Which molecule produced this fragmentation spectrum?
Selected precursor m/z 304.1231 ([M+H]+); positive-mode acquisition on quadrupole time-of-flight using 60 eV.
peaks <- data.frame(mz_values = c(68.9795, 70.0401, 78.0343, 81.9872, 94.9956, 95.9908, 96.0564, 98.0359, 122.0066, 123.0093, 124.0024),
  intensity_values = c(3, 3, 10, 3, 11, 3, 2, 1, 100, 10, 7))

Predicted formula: C14H17N5OS
SMILES: CCn1cnnc1C1CN(Cc2cc(C#N)cs2)CCO1
Identity: 5-{[2-(4-ethyl-4H-1,2,4-triazol-3-yl)morpholin-4-yl]methyl}thiophene-3-carbonitrile
